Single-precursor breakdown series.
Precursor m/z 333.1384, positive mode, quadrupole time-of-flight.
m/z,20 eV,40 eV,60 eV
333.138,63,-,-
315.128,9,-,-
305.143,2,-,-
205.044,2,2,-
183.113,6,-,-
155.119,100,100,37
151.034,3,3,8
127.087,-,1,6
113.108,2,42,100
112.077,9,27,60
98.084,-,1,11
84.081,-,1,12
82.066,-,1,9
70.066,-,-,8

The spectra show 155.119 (C8H15N2O+) as the strongest signal at low energy, with 113.108 (C6H13N2+) taking its place at high energy.
Determine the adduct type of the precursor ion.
[M+H]+
What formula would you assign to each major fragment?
155.119 C8H15N2O+, 113.108 C6H13N2+, 112.077 C6H10NO+, 98.084 C5H10N2+, 84.081 C5H10N+
Formula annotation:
C16H20N4O2S
Structure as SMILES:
CC(C(=O)Nc1nc2ccccc2s1)N1CCC(=O)N(C)CC1
